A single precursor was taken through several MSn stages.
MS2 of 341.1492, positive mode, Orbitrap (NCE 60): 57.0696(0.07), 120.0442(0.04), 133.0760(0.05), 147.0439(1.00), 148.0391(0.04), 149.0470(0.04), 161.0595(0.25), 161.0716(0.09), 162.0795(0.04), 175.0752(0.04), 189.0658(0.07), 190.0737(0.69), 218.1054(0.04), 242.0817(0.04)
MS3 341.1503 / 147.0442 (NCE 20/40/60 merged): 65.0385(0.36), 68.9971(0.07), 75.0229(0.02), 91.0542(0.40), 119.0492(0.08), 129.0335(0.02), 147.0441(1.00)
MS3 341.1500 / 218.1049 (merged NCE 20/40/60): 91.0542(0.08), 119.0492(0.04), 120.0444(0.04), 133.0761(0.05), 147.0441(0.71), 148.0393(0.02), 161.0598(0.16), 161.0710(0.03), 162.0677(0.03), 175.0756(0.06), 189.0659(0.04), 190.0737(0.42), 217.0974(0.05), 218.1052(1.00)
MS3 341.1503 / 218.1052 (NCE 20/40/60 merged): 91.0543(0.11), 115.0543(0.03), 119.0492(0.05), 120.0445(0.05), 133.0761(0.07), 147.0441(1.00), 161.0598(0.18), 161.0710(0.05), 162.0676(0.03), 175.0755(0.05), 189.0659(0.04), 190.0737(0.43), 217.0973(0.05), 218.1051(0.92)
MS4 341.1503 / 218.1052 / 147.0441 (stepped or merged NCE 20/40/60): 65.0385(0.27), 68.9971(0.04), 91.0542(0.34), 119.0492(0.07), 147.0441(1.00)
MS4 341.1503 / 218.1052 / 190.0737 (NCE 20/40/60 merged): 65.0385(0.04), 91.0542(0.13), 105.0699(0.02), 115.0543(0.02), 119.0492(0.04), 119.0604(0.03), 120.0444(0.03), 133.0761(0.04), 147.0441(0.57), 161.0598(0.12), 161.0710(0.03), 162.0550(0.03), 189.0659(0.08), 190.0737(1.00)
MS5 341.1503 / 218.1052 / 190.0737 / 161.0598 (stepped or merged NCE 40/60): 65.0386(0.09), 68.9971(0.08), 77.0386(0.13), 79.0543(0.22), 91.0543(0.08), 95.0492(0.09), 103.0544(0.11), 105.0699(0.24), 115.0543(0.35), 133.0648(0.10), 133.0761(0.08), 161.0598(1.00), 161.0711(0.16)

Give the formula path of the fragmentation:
C19H21N2O4+, minus C7H7O2 gives C12H14N2O2+, minus C2H4 gives C10H10N2O2+, minus HN2 gives C10H9O2+
ADDUCT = [M+H]+
FORMULA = C19H20N2O4
SMILES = CCOc1ccc(-c2n[nH]c(C)c2Oc2cccc(OC)c2)c(O)c1
